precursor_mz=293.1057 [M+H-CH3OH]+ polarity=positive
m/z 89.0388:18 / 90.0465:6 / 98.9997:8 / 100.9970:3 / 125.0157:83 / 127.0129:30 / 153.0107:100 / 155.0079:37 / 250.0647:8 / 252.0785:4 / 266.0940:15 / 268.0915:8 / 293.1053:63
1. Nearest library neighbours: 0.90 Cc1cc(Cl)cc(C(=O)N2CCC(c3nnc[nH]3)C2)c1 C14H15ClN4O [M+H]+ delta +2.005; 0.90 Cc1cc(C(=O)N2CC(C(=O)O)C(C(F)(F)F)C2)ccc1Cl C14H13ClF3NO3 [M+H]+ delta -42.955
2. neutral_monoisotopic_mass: 324.1241
3. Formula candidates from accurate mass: C9H21ClN8OS (-0.4 ppm), C16H21ClN2O3 (+1.8 ppm), C8H19F3N4O6 (-3.2 ppm), C12H14F2N8O (-3.8 ppm), C13H20F3N2O2P (+9.8 ppm); 48 CHNOPSFCl formulas within 10 ppm
4. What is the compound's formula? C16H21ClN2O3
5. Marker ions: 125.0157 = chlorobenzyl
6. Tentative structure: CNC(=O)C1(COC)CCCN1C(=O)c1cc(C)cc(Cl)c1
7. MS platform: Bruker timsTOF Pro 2
8. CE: 20/40/60 eV combined
9. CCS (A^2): 168.0
